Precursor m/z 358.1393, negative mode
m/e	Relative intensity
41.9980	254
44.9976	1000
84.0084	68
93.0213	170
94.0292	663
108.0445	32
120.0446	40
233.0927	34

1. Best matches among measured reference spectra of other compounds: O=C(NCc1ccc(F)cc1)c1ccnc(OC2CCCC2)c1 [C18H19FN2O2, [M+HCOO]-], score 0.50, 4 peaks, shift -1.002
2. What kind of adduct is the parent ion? [M+HCOO]-
3. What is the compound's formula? C17H19N3O3
4. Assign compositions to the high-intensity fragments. 94.0292 C5H4NO-; 93.0213 C5H3NO-; 41.9980 CNO-
5. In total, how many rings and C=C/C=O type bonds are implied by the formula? 10
6. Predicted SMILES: O=C(NCC(O)c1ccccn1)c1ccnc(OCC2CC2)c1
7. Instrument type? Orbitrap ID-X
8. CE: NCE 60%
